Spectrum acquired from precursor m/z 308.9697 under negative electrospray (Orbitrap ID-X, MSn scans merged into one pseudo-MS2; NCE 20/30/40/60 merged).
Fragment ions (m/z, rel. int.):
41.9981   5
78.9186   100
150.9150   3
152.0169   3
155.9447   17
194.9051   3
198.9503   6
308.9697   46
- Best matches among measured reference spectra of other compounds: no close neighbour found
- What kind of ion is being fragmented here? [M-H]-
- Which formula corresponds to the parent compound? C12H11BrN2OS
- Calculated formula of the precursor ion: C12H10BrN2OS-
- Characteristic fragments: 78.9186 = bromide, 41.9981 = cyanate
- Identify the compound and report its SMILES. O=C(NCCc1cccs1)c1cncc(Br)c1
- Compound: 5-bromo-N-[2-(2-thienyl)ethyl]nicotinamide
